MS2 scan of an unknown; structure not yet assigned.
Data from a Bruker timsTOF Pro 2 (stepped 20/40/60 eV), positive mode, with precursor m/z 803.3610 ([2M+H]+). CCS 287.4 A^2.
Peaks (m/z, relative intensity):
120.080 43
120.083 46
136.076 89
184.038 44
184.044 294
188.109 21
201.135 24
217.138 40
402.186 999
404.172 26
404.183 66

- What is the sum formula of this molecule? C21H27N3O3S
- Please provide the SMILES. CN(C)c1ccc(S(=O)(=O)NCC2CCN(C(=O)Cc3ccccc3)C2)cc1
